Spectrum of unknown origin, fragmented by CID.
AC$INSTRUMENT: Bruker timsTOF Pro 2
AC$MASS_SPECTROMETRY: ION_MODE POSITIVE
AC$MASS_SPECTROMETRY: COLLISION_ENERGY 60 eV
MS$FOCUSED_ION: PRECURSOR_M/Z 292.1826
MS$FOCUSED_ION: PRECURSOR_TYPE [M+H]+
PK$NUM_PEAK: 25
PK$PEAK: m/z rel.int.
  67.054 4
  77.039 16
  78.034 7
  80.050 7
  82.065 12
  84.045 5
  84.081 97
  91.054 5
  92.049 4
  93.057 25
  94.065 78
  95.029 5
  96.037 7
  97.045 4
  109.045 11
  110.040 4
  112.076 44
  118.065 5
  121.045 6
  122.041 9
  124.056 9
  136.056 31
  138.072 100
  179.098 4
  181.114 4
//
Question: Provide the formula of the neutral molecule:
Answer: C16H22FN3O
Question: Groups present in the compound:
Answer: amide; secondary amine; aniline nitrogen; benzene ring; piperidine; piperazine; aryl fluoride
Question: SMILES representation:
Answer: C(=O)(C1CCNCC1)N1CCN(c2ccc(F)cc2)CC1
Question: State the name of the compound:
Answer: 1-(4-fluorophenyl)-4-(piperidine-4-carbonyl)piperazine
